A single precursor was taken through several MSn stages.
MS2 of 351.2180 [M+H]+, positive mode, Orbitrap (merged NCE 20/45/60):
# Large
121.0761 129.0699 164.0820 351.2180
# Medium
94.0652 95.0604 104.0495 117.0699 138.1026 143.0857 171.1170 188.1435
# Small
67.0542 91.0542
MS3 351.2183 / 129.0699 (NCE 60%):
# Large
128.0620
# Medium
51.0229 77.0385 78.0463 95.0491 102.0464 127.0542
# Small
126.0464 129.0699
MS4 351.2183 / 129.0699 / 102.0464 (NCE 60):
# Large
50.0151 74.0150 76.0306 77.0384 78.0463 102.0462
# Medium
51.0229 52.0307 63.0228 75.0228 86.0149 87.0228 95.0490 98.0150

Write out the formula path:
C21H27N4O+, minus C11H18N4O gives C10H9+, minus C2H3 gives C8H6+
FORMULA: C21H26N4O
SMILES: O=C(NC1CCc2nc[nH]c2C1)NC1C2CCC1Cc1ccccc1C2
